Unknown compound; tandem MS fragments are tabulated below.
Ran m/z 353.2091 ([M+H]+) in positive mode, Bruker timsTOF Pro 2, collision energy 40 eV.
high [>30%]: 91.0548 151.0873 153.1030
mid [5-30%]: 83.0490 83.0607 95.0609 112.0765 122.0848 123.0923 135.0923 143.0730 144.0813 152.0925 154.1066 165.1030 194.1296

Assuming [M+H]+, subtracting the adduct gives 353.2091 - 1.0073 = 352.2018 Da for the neutral.
formula_candidates=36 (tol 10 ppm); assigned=C19H24N6O; error=+1.9 ppm; rdbe=11
Top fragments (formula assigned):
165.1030 C9H13N2O+, loss of C10H12N4
153.1030 C8H13N2O+, loss of C11H12N4
151.0873 C8H11N2O+, loss of C11H14N4
135.0923 C8H11N2+, loss of C11H14N4O
123.0923 C7H11N2+, loss of C12H14N4O
91.0548 C7H7+, loss of C12H18N6O; benzyl/tropylium
83.0607 C4H7N2+, loss of C15H18N4O
Assigned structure Cn1ccnc1C1OCCC1CNCc1cnnn1Cc1ccccc1; molecular formula C19H24N6O.
